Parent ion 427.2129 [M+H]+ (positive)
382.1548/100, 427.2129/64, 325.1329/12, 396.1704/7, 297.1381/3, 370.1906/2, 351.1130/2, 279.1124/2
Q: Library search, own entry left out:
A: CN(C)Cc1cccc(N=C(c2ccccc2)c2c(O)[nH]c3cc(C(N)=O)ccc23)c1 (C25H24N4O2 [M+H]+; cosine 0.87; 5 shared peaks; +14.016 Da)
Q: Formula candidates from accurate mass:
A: C26H26N4O2 (+0.1 ppm), C15H28F6N4O3 (-2.2 ppm), C21H34F4S2 (+4.3 ppm); 62 CHNOPSFCl formulas within 5 ppm
Q: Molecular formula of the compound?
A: C26H26N4O2
Q: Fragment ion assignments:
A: 396.1704 C25H22N3O2+; 382.1548 C24H20N3O2+; 325.1329 C22H17N2O+
Q: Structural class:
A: Indoles and derivatives / Indolecarboxylic acids and derivatives
Q: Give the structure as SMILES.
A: CNC(=O)c1ccc2c(C(=Nc3cccc(CN(C)C)c3)c3ccccc3)c(O)[nH]c2c1
Q: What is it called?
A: MEK inhibitor
Q: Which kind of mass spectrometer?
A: Orbitrap ID-X
Q: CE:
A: 20% (normalized)
